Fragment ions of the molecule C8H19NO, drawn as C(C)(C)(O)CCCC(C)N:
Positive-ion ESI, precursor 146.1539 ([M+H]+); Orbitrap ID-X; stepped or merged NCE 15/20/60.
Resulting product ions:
[146.154,77] = C8H20NO+,
[128.143,999] = C8H18N+,
[111.117,73] = C8H15+,
[69.070,653] = C5H9+,
[59.049,95] = C3H7O+,
[55.054,117] = C4H7+,
[41.038,155] = C3H5+
